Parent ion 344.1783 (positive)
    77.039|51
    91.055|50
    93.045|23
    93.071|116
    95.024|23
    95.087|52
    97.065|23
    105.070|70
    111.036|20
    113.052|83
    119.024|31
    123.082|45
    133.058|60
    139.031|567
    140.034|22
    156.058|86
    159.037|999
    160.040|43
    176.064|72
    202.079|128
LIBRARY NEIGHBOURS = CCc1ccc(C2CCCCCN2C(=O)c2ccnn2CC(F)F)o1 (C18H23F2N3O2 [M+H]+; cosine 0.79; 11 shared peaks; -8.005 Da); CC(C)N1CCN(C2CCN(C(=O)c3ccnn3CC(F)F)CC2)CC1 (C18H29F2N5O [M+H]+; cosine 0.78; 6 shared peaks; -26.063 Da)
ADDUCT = [M+H]+
CANDIDATE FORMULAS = C16H23F2N3O3 (+0.8 ppm), C14H23ClFN7 (+6.6 ppm), C22H21N3O (+7.5 ppm), C18H30ClNOS (-7.7 ppm); 44 CHNOPSFCl formulas within 10 ppm
FORMULA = C16H23F2N3O3
PRECURSOR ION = C16H24F2N3O3+
FRAGMENTS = 202.079 C8H10F2N3O+, 176.064 C6H8F2N3O+, 159.037 C6H5F2N2O+, 133.058 C5H7F2N2+, 105.070 C8H9+
RDBE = 6
SMILES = CCOC1CC(NC(=O)c2ccnn2CC(F)F)C12CCOCC2
INSTRUMENT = Bruker timsTOF Pro 2
COLLISION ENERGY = 40 eV
CCS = 182.8
